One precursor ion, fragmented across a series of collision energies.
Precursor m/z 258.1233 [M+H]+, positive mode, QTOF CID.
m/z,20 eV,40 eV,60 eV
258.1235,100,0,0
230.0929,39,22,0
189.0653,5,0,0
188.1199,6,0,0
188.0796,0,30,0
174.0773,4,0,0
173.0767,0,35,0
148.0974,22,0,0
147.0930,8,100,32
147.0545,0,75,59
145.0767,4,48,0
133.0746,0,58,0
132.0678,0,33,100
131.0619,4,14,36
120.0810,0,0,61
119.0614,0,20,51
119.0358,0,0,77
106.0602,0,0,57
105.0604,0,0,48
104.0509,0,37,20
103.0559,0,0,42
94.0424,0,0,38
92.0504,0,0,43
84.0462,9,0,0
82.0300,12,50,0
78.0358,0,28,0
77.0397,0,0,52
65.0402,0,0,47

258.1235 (C14H16N3O2+) dominates at low energy and 132.0678 (C8H8N2+) at high energy.
{"formula": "C14H15N3O2", "smiles": "Cc1cc(C(=O)Nc2ccc3c(c2)CCCN3)on1", "name": "3-methyl-N-(1,2,3,4-tetrahydroquinolin-6-yl)-1,2-oxazole-5-carboxamide"}
